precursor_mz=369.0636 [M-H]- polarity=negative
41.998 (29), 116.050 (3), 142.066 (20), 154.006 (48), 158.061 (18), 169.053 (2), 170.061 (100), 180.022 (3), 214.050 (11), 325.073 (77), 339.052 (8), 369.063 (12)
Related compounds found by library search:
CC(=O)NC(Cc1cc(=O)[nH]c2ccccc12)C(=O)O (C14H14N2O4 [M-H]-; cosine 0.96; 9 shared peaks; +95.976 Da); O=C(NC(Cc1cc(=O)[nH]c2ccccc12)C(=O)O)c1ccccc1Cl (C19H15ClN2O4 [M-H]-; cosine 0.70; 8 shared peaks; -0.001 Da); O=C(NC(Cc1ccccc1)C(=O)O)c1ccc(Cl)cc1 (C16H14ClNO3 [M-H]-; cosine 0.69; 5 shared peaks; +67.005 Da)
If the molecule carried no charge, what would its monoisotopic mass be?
370.0720
Which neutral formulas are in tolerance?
C17H19FO4S2 (0.0 ppm), C10H14ClF3N8S (+1.6 ppm), C19H15ClN2O4 (-3.1 ppm), C12H15ClN8O2S (-5.0 ppm); 81 CHNOPSFCl formulas within 5 ppm
Which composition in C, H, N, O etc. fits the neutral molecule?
C19H15ClN2O4
Assigned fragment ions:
325.073 C18H14ClN2O2-, 170.061 C11H8NO-, 154.006 C7H5ClNO-
SMILES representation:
O=C(NC(Cc1cc(=O)[nH]c2ccccc12)C(=O)O)c1ccc(Cl)cc1
So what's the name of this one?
rebamipide
Instrument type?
Orbitrap ID-X, MSn scans merged into one pseudo-MS2
Collision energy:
NCE 15/20/40/60 merged
